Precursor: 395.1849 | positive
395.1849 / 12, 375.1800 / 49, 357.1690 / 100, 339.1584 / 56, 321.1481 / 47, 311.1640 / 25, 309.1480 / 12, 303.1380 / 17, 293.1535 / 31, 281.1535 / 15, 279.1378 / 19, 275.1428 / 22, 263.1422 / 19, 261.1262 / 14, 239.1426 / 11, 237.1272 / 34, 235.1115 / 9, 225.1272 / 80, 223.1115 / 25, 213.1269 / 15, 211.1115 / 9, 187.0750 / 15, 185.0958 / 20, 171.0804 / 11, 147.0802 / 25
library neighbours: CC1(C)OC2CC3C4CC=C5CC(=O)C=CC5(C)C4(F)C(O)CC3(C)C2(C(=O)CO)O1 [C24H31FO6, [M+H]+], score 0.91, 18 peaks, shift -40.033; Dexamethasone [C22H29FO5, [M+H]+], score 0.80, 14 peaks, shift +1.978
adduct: [M+H]+
formula: C21H27FO6
precursor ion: C21H28FO6+
fragments: 375.1800 C21H27O6+; 357.1690 C21H25O5+; 339.1584 C21H23O4+; 321.1481 C21H21O3+; 225.1272 C16H17O+
class: Hydroxysteroids
name: triamcinolone
smiles: C12CC(O)C(O)(C(=O)CO)C1(C)CC(O)C1(F)C2CCC2=CC(=O)C=CC21C
instrument: Orbitrap ID-X
collision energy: NCE 15
